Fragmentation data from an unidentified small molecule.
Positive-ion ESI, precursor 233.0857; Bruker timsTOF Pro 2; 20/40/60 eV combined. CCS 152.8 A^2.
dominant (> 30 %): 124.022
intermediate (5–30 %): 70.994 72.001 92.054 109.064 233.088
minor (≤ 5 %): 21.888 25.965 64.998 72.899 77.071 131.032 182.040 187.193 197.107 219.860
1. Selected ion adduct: [M+H-CH3OH]+
2. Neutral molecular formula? C12H16N4OS
3. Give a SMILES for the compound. COC(C)c1nc(Cn2cc(C3CC3)nn2)cs1
4. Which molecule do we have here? 4-cyclopropyl-1-{[2-(1-methoxyethyl)-1,3-thiazol-4-yl]methyl}-1H-1,2,3-triazole
